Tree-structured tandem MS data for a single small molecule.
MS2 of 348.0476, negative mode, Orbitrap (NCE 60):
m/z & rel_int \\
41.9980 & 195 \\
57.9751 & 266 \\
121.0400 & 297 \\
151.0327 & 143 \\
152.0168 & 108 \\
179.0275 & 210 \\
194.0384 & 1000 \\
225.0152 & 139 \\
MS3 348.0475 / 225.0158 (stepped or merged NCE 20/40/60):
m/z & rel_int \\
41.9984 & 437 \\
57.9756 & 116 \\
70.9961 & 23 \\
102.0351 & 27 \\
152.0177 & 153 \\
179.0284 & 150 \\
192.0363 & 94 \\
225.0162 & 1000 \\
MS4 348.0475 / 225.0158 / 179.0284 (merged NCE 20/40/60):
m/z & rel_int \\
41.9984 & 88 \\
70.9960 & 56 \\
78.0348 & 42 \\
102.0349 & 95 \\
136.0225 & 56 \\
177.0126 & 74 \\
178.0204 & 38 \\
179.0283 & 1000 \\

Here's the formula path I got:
C15H14N3O3S2-, minus C6H5NO2 gives C9H9N2OS2-, minus CH2S gives C8H7N2OS-
1. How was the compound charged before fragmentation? [M-H]-
2. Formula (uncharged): C15H15N3O3S2
3. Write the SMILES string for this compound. Cc1sc2nc(SCC(=O)NCc3ccco3)[nH]c(=O)c2c1C
